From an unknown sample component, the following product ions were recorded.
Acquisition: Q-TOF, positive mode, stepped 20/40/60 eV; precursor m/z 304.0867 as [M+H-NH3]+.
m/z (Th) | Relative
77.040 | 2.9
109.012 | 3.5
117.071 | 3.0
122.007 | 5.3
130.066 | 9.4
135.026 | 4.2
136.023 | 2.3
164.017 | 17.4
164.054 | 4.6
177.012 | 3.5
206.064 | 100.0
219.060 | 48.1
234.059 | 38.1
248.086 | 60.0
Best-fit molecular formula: C13H16N6O2S. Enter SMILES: CC1CCc2c(sc(NC(=O)Cn3cnnn3)c2C(N)=O)C1.
